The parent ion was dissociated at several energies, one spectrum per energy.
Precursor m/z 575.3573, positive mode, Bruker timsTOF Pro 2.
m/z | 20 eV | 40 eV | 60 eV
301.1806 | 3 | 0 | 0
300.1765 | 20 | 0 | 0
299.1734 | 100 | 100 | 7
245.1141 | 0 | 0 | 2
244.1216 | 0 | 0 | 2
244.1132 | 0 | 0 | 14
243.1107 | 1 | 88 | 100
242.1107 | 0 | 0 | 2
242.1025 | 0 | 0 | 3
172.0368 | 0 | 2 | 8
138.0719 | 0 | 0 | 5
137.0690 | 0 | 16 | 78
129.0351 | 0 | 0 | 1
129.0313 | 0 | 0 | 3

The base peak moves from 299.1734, C16H24N2NaO2+, at the lowest energy to 243.1107, C12H16N2NaO2+, at the highest.
Adduct: [2M+Na]+
Formula: C16H24N2O2
Smiles: C=CCN(C)C(=O)NCc1ccccc1OC(C)(C)C
